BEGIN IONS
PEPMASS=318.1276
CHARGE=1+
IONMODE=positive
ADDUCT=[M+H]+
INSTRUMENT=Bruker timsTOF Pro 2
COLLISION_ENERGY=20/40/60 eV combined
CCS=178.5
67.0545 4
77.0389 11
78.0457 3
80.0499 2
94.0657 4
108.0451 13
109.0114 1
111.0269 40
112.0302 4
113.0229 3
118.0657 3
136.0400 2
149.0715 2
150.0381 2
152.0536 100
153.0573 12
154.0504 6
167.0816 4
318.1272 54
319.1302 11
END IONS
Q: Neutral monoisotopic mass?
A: 317.1198
Q: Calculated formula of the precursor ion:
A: C16H20N3O2S+
Q: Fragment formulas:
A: 152.0536 C8H10NS+, 111.0269 C6H7S+, 108.0451 C6H6NO+
Q: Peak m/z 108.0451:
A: C6H6NO+
Q: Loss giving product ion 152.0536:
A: C8H10N2O2
Q: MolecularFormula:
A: C16H19N3O2S
Q: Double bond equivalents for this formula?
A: 9
Q: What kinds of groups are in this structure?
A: amide; pyridine; thiazole
Q: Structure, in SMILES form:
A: c1(C(=O)N(C)C2CCCc3nc(C)sc32)cc(C)cc(O)n1
Q: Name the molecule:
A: 6-hydroxy-N,4-dimethyl-N-(2-methyl-4,5,6,7-tetrahydro-1,3-benzothiazol-7-yl)pyridine-2-carboxamide
